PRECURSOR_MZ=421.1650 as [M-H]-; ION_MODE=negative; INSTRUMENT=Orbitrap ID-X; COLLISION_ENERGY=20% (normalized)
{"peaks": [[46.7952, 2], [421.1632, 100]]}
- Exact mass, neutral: 422.1729
- Possible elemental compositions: C17H30N2O8S (0.0 ppm), C25H26O6 (-1.6 ppm), C13H24ClF5N8 (-2.3 ppm), C15H28Cl2N8O2 (+2.5 ppm), C29H26OS (+4.4 ppm); 86 CHNOPSFCl formulas within 5 ppm
- So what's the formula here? C25H26O6
